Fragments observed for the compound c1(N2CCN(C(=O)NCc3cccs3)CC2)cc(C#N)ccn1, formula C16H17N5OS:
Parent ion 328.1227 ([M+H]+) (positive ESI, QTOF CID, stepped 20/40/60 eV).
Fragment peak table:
97.0111:100 103.0295:7 119.0609:4 120.0567:3 144.0555:2 146.0718:36 172.0873:7 173.0836:7 189.1139:26 215.0936:15
Ion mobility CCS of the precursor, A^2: 166.6
